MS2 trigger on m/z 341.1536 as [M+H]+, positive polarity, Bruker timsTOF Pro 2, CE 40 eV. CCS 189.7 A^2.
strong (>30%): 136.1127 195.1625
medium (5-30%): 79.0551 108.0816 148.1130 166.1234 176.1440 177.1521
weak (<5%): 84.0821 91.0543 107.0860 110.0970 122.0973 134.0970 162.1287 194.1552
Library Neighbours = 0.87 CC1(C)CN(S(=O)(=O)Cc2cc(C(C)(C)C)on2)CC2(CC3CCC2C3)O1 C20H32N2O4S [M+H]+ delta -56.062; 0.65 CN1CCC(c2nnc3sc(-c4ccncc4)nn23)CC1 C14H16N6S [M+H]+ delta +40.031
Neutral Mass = 340.1457
Formula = C16H24N2O4S
Fragments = 195.1625 C12H21NO+; 166.1234 C10H16NO+; 148.1130 C10H14N+; 136.1127 C9H14N+; 108.0816 C7H10N+
Rdbe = 6
Groups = sulfonamide, morpholine
Smiles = CC1(C)CN(S(=O)(=O)Cc2ccon2)CC2(CC3CCC2C3)O1
